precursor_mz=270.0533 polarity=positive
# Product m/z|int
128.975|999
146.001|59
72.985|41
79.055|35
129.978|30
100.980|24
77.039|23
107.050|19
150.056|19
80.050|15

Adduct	[M+H]+
Candidate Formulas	C13H7F4NO (-1.3 ppm), C12H12ClNO4 (+2.0 ppm), C8H13F2N3OS2 (-2.9 ppm), C18H7NO2 (-6.2 ppm), C11H7N7S (-8.7 ppm); 35 CHNOPSFCl formulas within 10 ppm
Formula	C12H12ClNO4
Groups	carboxylic acid, amide, pyrrolidine, furan, aryl chloride
Smiles	O=C(O)C1CC2CCC1N2C(=O)c1ccc(Cl)o1
Instrument	Bruker timsTOF Pro 2
Collision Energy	40 eV
Ccs	153.0
